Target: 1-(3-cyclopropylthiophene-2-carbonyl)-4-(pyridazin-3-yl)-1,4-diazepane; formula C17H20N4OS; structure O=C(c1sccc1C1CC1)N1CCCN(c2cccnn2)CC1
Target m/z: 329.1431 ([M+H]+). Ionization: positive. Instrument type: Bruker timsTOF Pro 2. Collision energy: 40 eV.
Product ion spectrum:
mz,intensity
79.054,5
123.027,100
151.022,20
162.103,4
205.110,2
